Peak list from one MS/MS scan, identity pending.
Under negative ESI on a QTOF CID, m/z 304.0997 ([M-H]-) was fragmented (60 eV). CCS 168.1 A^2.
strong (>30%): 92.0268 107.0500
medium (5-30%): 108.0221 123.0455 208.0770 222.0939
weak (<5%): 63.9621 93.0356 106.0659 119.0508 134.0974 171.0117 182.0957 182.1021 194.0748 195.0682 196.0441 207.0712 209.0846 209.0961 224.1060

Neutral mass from [M-H]-: 304.0997 + 1.0073 = 305.1070 Da.
Mass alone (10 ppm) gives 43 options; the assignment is C16H19NO3S, error -5.2 ppm, RDBE 8.
Peak-by-peak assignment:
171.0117 C7H7O3S-, loss of C9H11N
134.0974 C9H12N-, loss of C7H6O3S
107.0500 C7H7O-, loss of C9H11NO2S
92.0268 C6H4O-, loss of C10H14NO2S
63.9621 O2S-, loss of C16H18NO
Product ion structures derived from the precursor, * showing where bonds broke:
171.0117 *S(=O)(=O)c1cccc(OC)c1
134.0974 *Nc1c(C)cccc1CC
107.0500 *c1cccc(OC)c1
92.0268 *Oc1cccc(*)c1
Structure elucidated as CCc1cccc(C)c1NS(=O)(=O)c1cccc(OC)c1; its formula is C16H19NO3S.
